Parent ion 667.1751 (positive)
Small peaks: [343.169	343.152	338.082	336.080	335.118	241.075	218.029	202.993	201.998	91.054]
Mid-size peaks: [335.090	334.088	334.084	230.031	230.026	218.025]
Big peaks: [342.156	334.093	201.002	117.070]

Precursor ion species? [2M+H]+. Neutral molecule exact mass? 333.0835. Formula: C17H16FNO3S. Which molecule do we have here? N-({bicyclo[4.2.0]octa-1,3,5-trien-7-yl}methyl)-2-fluoro-5-methanesulfonylbenzamide. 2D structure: CS(=O)(=O)c1ccc(F)c(C(=O)NCC2Cc3ccccc32)c1. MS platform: Bruker timsTOF Pro 2. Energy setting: 40 eV. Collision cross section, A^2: 247.1.
